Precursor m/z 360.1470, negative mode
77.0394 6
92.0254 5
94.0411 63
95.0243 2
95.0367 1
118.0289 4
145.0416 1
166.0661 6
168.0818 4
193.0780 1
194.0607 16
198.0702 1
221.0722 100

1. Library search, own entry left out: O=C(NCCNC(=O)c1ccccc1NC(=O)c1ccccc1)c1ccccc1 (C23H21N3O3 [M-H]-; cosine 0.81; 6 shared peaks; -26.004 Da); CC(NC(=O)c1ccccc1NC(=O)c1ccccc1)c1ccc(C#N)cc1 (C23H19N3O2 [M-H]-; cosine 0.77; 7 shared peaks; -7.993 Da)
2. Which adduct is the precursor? [M-H]-
3. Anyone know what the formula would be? C20H19N5O2
4. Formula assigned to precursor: C20H18N5O2-
5. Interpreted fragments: 221.0722 C14H9N2O-; 194.0607 C13H8NO-; 168.0818 C12H10N-; 166.0661 C12H8N-; 118.0289 C7H4NO-; 94.0411 C4H4N3-; 92.0254 C4H2N3-; 77.0394 C6H5-
6. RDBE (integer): 14
7. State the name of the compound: 2-benzamido-N-{2-[(pyrimidin-2-yl)amino]ethyl}benzamide
8. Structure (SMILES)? O=C(Nc1ccccc1C(=O)NCCNc1ncccn1)c1ccccc1
9. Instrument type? Bruker timsTOF Pro 2
10. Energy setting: 60 eV
11. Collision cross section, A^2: 189.6
